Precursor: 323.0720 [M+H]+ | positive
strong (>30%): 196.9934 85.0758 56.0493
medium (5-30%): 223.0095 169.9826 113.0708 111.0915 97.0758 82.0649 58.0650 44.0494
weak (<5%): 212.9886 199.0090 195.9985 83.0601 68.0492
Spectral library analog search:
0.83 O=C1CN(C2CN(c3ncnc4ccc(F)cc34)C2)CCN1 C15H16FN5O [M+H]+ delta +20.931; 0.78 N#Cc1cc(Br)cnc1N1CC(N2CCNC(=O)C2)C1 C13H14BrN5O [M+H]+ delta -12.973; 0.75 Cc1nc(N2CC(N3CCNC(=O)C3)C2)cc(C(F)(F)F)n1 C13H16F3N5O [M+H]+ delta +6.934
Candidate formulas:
C12H19O6PS (+2.3 ppm), C14H15ClN4OS (-2.4 ppm), C7H14F4N6S2 (-3.2 ppm); 47 CHNOPSFCl formulas within 5 ppm
So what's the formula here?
C14H15ClN4OS
For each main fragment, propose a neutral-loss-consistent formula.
223.0095 C10H8ClN2S+; 196.9934 C8H6ClN2S+; 169.9826 C7H5ClNS+; 111.0915 C6H11N2+; 85.0758 C4H9N2+; 82.0649 C5H8N+; 58.0650 C3H8N+; 56.0493 C3H6N+
Q: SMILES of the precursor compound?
O=C1CN(C2CN(c3nc4c(Cl)cccc4s3)C2)CCN1
Instrument:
Orbitrap ID-X
CE:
NCE 60
